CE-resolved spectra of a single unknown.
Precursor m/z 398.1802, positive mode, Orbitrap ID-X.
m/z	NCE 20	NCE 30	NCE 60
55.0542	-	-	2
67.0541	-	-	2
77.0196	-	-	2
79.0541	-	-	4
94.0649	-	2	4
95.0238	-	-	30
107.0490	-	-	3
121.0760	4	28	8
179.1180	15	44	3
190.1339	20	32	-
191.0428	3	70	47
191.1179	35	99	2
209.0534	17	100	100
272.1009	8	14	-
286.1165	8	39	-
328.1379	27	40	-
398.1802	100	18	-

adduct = [M+H]+
fragments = 328.1379 C14H17F3N5O+; 286.1165 C13H15F3N3O+; 272.1009 C12H13F3N3O+; 191.1179 C11H15N2O+; 191.0428 C7H6F3N2O+; 190.1339 C11H16N3+; 179.1180 C10H15N2O+; 121.0760 C7H9N2+
formula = C18H22F3N5O2
smiles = CC(C)c1nnc(C23CCC2CCN3C(=O)c2ccn(CCC(F)(F)F)n2)o1
